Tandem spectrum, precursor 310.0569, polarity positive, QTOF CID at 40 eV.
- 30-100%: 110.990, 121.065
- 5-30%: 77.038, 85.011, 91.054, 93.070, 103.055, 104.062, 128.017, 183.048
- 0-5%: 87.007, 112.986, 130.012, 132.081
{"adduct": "[M+H]+", "formula": "C14H15NO3S2", "smiles": "C(=O)(NC(C)c1ccc(S(C)(=O)=O)cc1)c1cccs1", "name": "N-[1-(4-methanesulfonylphenyl)ethyl]thiophene-2-carboxamide"}
